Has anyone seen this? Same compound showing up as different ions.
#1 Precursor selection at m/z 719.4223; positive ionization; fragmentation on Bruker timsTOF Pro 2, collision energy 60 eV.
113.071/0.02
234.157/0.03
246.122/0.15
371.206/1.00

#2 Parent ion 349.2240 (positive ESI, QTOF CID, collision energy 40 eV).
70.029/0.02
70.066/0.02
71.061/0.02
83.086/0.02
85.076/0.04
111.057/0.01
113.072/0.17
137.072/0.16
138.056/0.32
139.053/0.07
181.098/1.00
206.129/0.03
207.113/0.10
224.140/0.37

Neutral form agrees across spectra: 348.2165 from 719.4223 as [2M+Na]+; 348.2167 from 349.2240 as [M+H]+.
- Identify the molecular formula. C18H28N4O3
- Annotate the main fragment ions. from the [2M+Na]+ precursor, 371.206 C18H28N4NaO3+; 246.122 C11H17N3NaO2+
- What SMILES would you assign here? CC(C)c1cc(C(=O)N2CCN(C(=O)NC3CCCCC3)CC2)no1
